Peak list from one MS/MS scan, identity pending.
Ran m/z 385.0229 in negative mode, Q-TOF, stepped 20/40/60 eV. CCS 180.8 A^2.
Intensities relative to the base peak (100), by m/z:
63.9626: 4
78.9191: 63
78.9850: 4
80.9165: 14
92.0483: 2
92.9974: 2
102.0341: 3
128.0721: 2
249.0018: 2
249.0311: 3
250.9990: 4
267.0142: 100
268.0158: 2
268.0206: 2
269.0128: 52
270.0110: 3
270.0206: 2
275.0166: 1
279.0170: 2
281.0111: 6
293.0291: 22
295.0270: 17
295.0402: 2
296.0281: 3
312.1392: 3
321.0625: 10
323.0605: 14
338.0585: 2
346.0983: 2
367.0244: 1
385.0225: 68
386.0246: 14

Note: [M-H]- assumed; M = 385.0229 + 1.0073 = 386.0302 Da.
Allowing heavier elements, C15H19BrN2O3S fits at +0.5 ppm (RDBE 7).
Top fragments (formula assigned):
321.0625 C15H18BrN2O-, loss of sulfur dioxide (O2S)
293.0291 C13H14BrN2O-, loss of C2H4O2S
267.0142 C11H12BrN2O-, loss of C4H6O2S
78.9850 CH3O2S-, loss of C14H15BrN2O
78.9191 Br-, loss of C15H18N2O3S; bromide
63.9626 O2S-, loss of C15H18BrN2O
Substructures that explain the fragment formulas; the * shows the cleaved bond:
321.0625 *CCN(CC*)CC(=O)NC1(c2ccc(Br)cc2)CC1
267.0142 *N(*)CC(=O)NC1(c2ccc(Br)cc2)CC1
Structure: O=C(CN1CCS(=O)(=O)CC1)NC1(c2ccc(Br)cc2)CC1 (C15H19BrN2O3S).
